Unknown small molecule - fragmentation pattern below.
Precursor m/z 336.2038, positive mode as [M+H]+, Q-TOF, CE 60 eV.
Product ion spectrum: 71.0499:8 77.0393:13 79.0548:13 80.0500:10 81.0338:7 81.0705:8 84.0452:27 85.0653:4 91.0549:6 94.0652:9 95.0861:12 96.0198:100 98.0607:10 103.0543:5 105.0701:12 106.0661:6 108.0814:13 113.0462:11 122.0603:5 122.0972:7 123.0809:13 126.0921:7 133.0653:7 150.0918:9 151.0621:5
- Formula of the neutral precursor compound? C16H25N5O3
- In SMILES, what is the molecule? n1(C(C)(C)C)cnc(C(=O)NC2CCC(=O)NC2C2CCCO2)n1
